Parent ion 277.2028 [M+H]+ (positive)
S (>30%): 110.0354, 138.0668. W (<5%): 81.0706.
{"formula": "C15H24N4O", "fragments": "138.0668 C6H8N3O+, 110.0354 C4H4N3O+, 81.0706 C6H9+", "smiles": "CCn1nc(C)c(C(=O)N2CCCC2C2CCCC2)n1", "instrument": "Bruker timsTOF Pro 2", "collision_energy": "40 eV", "ccs": "167.3"}
